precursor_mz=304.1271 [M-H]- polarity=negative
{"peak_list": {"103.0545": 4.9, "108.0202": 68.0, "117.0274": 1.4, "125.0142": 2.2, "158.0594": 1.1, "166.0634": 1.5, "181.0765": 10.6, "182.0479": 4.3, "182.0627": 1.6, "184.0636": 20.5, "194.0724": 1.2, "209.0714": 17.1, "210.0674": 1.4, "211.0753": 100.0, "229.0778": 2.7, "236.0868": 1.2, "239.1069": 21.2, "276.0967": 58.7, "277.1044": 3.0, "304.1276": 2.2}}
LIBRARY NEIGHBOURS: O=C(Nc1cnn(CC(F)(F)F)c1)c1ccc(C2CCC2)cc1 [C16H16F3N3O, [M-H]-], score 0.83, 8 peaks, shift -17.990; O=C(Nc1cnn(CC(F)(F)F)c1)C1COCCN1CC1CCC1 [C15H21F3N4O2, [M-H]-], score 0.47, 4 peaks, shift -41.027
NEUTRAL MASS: 305.1340
FORMULA: C16H17F2N3O
FRAGMENTS: 276.0967 C14H12F2N3O-, 211.0753 C12H9N3O-, 108.0202 C4H2N3O-
NEUTRAL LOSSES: C2H4 (ethylene) to 276.0967
SMILES: c1cc(C2CCC2)ccc1C(=O)Nc1cnn(CC(F)F)c1
NAME: 4-cyclobutyl-N-[1-(2,2-difluoroethyl)-1H-pyrazol-4-yl]benzamide
INSTRUMENT: Bruker timsTOF Pro 2
COLLISION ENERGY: 40 eV
CCS: 180.2
